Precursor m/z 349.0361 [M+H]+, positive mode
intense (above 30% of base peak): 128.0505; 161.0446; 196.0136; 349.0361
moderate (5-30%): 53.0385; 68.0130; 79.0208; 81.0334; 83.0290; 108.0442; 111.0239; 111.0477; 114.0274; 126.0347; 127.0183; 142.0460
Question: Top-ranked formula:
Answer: C14H9ClF4N2O2
Question: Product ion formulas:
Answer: 196.0136 C7H6ClF3N+, 161.0446 C7H6F3N+, 142.0460 C7H6F2N+, 128.0505 C6H7FNO+, 126.0347 C6H5FNO+, 111.0477 C6H6FN+, 111.0239 C6H4FO+, 108.0442 C6H6NO+
Question: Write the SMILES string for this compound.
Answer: O=C(Nc1ccc(Cl)c(C(F)(F)F)c1)Nc1ccc(O)cc1F
Question: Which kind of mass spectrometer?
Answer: Orbitrap ID-X, MSn scans merged into one pseudo-MS2
Question: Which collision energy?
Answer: NCE 20/40/45/60 merged
